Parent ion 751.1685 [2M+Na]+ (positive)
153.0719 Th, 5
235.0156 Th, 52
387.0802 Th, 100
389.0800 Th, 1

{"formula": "C17H17FN2O4S", "groups": "methoxy; sulfonamide; benzene ring; aryl fluoride", "smiles": "c1(C(C)NS(=O)(=O)Cc2noc3ccccc23)ccc(OC)c(F)c1", "instrument": "Bruker timsTOF Pro 2", "collision_energy": "40 eV", "ccs": "256.1"}
